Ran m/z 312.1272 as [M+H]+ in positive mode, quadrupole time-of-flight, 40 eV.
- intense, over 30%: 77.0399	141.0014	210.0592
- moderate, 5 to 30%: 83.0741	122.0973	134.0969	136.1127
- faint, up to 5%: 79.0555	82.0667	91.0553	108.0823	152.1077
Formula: C15H21NO4S
Smiles: O=S(=O)(c1ccccc1)N1CCCC1C1COCCC1O
